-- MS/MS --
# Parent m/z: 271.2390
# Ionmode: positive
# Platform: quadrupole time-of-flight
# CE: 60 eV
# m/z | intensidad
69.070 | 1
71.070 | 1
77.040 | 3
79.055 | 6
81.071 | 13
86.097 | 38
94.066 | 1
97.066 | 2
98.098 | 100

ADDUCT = [M+H]+
NEUTRAL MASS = 270.2307
DIAGNOSTIC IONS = 86.097 = leucine/isoleucine immonium
FORMULA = C15H30N2O2
SMILES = C1CC(OCCC)CCCN1C(=O)C(N)CC(C)C
